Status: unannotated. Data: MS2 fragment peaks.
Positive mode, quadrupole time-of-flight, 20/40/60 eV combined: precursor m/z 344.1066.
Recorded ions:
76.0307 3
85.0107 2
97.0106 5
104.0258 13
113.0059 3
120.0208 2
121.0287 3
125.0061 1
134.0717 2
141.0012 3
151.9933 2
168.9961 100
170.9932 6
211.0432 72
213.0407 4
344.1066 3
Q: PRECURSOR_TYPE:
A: [M+H]+
Q: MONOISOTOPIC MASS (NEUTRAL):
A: 343.0991
Q: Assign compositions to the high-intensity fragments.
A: 211.0432 C10H11O3S+, 168.9961 C7H5O3S+, 97.0106 C5H5S+
Q: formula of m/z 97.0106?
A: C5H5S+
Q: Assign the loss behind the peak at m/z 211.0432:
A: C7H7N3
Q: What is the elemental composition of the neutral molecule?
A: C17H17N3O3S
Q: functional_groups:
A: amide, benzene ring, imidazole
Q: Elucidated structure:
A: CCCS(=O)(=O)c1ccccc1C(=O)Nc1nc2ccccc2[nH]1
